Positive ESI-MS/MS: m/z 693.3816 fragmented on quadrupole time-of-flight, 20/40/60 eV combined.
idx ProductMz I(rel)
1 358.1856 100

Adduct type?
[2M+Na]+
Q: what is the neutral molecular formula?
C16H25N5O3
